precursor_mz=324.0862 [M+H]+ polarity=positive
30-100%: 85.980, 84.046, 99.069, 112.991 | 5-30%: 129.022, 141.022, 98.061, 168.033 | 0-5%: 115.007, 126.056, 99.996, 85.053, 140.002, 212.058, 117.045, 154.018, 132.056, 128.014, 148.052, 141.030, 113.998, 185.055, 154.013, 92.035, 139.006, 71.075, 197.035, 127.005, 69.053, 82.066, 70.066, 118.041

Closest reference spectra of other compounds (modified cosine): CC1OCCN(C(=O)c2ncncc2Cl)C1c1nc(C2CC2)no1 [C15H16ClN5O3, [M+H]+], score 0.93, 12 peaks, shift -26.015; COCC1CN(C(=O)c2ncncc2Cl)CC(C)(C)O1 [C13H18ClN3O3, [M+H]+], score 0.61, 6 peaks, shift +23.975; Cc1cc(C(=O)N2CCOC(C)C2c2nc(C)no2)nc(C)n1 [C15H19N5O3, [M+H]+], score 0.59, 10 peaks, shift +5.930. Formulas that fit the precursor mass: C13H14ClN5O3 (+1.3 ppm), C11H18F5NS2 (-3.6 ppm), C13H17Cl2F2N3 (+6.7 ppm), C8H12ClF2N9O (-10.0 ppm); 70 CHNOPSFCl formulas within 10 ppm. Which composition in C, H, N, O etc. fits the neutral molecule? C13H14ClN5O3. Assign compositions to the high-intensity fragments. 168.033 C7H7ClN3+, 126.056 C6H8NO2+, 115.007 C4H4ClN2+, 112.991 C4H2ClN2+, 98.061 C5H8NO+, 84.046 C4H6NO+. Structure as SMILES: Cc1noc(C2C(C)OCCN2C(=O)c2ncncc2Cl)n1. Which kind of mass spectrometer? Bruker timsTOF Pro 2. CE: 60 eV. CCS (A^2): 167.3.
